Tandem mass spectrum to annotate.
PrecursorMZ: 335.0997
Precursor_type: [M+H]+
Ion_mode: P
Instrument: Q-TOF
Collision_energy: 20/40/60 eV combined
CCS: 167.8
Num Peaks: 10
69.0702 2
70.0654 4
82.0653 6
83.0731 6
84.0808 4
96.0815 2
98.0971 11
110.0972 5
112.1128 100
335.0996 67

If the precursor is [M+H]+, then M = 335.0997 - 1.0073 = 334.0924 Da.
Mass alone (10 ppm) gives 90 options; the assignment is C14H20ClFN2O2S, error +1.9 ppm, RDBE 5.
Fragment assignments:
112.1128 C7H14N+, loss of C7H7ClFNO2S
110.0972 C7H12N+, loss of C7H9ClFNO2S
98.0971 C6H12N+, loss of C8H9ClFNO2S
84.0808 C5H10N+, loss of C9H11ClFNO2S; tetrahydropyridinium (piperidine type)
83.0731 C5H9N+, loss of C9H12ClFNO2S
82.0653 C5H8N+, loss of C9H13ClFNO2S
70.0654 C4H8N+, loss of C10H13ClFNO2S
Likely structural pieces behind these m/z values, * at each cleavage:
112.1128 *CC1CCN(C)CC1
110.0972 *CC1CCN(C)CC1
98.0971 *C1CCN(C)CC1
83.0731 *C1CCN(*)CC1
What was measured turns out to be CN1CCC(CN(C)S(=O)(=O)c2ccc(F)cc2Cl)CC1, i.e. C14H20ClFN2O2S.
